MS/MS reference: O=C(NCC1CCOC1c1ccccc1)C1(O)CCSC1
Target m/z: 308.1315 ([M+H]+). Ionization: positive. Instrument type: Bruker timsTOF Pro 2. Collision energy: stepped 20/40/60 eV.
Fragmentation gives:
Small (below 5%): 85.0110 141.0703 160.1117 278.1213
Medium (5-30%): 87.0269 91.0545 103.0217 115.0546 117.0704 127.0547 131.0860 132.0481 161.0970 162.0395 308.1315
Large (above 30% of base peak): 128.0627 143.0864 148.0431 160.0433
CCS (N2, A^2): 172.2
